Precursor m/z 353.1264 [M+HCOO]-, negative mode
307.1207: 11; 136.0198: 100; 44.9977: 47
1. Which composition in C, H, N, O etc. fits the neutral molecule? C14H17FN4O3
2. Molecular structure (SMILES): NCC1CN(C(=O)NCc2noc3ccc(F)cc23)CCO1
3. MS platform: Orbitrap ID-X
4. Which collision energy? NCE 15
